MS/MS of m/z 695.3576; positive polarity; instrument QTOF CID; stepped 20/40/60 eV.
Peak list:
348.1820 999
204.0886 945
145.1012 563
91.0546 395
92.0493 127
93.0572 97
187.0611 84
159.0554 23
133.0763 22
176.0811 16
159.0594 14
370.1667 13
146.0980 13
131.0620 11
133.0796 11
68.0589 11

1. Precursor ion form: [2M+H]+
2. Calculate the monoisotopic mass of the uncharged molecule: 347.1746
3. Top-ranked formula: C20H21N5O
4. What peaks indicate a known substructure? 91.0546 = benzyl/tropylium
5. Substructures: amide; benzene ring; pyridine
6. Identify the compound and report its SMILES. O=C(NC(c1ccccc1)C1CCC1)c1cn(Cc2cccnc2)nn1
7. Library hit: N-[cyclobutyl(phenyl)methyl]-1-[(pyridin-3-yl)methyl]-1H-1,2,3-triazole-4-carboxamide
